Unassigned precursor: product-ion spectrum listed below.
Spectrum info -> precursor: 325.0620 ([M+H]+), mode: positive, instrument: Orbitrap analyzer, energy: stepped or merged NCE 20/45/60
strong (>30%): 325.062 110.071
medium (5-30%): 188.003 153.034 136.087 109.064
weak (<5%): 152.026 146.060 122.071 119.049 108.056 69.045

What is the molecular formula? C14H14Cl2N4O. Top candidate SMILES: CC(C(=O)Nc1cc(Cl)ccc1Cl)N1CCn2ccnc21.
